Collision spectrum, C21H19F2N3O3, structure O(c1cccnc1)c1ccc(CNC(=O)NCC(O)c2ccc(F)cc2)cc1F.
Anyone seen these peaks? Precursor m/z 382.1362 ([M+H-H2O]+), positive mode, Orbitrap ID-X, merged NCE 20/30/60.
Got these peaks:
**Intermediate (5-30%)** 78.0335 [C5H4N+], 79.0413 [C5H5N+], 91.0539 [C7H7+], 96.0441 [C5H6NO+], 118.0648 [C8H8N+]
**Dominant (above 30% of base peak)** 138.0709 [C8H9FN+], 202.0659 [C12H9FNO+], 245.0720 [C13H10FN2O2+]
